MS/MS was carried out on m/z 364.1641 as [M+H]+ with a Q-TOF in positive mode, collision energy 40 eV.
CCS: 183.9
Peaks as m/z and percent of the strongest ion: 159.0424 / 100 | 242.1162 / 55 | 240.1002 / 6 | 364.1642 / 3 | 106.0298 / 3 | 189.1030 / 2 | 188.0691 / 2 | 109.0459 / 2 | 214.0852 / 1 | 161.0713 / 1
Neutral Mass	363.1558
Precursor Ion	C19H21F3N3O+
Fragments	242.1162 C13H15F3N+, 240.1002 C13H13F3N+, 159.0424 C8H6F3+
Formula	C19H20F3N3O
Rdbe	10
Groups	amide, tertiary amine, benzene ring, pyridine, piperidine, trifluoromethyl
Smiles	O=C(NC1CCN(Cc2cccc(C(F)(F)F)c2)CC1)c1ccncc1
